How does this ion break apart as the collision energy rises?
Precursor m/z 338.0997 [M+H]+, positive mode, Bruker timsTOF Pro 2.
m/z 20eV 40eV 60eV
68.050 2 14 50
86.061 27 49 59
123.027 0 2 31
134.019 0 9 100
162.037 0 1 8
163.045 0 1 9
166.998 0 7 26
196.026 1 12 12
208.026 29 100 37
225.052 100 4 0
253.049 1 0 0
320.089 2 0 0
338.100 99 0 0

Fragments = 225.052 C10H13N2S2+; 208.026 C10H10NS2+; 196.026 C9H10NS2+; 86.061 C4H8NO+; 68.050 C4H6N+
Formula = C15H19N3O2S2
Smiles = Cc1nc(-c2ccc(CCNC(=O)C3CC(O)CN3)s2)cs1
